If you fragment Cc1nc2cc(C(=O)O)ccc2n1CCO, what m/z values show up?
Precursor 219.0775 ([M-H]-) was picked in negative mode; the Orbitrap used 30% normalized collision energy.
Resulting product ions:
Large: 131.0608 / 219.0765 | Medium: 157.0765 / 175.0868
